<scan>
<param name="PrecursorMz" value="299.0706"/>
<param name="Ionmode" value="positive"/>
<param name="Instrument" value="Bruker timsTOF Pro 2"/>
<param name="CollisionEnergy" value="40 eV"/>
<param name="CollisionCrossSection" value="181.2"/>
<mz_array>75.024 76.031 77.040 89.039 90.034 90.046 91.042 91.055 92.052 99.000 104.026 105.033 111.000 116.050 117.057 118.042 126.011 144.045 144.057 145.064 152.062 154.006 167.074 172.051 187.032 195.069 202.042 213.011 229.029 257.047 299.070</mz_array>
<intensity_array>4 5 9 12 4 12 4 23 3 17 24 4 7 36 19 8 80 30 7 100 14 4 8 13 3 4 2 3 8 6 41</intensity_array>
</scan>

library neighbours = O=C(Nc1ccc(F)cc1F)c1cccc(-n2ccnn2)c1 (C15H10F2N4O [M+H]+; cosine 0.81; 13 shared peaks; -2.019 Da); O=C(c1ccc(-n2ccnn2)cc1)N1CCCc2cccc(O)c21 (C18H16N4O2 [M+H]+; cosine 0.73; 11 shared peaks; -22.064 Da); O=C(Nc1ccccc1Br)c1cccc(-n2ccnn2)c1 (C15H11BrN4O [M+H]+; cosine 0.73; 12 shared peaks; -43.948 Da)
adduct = [M+H]+
neutral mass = 298.0621
formula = C15H11ClN4O
precursor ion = C15H12ClN4O+
diagnostic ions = 105.033 = benzoyl; 77.040 = phenyl
smiles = c1cc(-n2ccnn2)ccc1C(=O)Nc1ccc(Cl)cc1
